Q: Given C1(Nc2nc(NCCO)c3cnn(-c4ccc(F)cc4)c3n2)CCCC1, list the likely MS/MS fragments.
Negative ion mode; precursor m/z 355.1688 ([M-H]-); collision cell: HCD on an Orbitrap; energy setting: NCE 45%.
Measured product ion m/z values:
355.168:41[C18H20FN6O-] 325.158:27[C17H18FN6-] 311.142:17[C16H16FN6-] 245.084:16 159.036:30 135.036:94 109.076:100 65.014:19
